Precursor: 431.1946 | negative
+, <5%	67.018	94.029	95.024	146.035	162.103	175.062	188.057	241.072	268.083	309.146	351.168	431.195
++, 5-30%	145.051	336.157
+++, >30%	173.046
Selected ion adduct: [M-H]-. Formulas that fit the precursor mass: C22H24N8O2 (-0.8 ppm), C12H30F2N10OS2 (+1.2 ppm), C17H33FO11 (+2.7 ppm); 72 CHNOPSFCl formulas within 5 ppm. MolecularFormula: C22H24N8O2. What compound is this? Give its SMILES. o1cccc1CNc1ccc2nnc(CCC(=O)N3CCN(c4ccccn4)CC3)n2n1. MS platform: Orbitrap ID-X. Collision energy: 45% (normalized).
